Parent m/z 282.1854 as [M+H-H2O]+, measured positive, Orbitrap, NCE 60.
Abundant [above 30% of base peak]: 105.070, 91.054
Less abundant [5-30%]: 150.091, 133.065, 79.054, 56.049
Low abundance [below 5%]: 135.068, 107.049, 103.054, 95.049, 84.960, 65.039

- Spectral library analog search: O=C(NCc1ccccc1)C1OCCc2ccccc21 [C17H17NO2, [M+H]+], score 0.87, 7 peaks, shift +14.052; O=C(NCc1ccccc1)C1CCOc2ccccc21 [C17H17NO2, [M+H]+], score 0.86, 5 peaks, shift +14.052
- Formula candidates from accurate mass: C10H27FN5O2P (+0.2 ppm), C19H25NO2 (+0.5 ppm), C9H23F2N7O2 (+1.9 ppm), C14H28F3NS (-2.6 ppm), C16H26FNO3 (-3.3 ppm); 9 CHNOPSFCl formulas within 5 ppm
- Composition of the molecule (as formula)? C19H25NO2
- Compound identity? Lopac-N-153
- Structure, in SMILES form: CC(CCc1ccccc1)NC(C)C(O)c1ccc(O)cc1
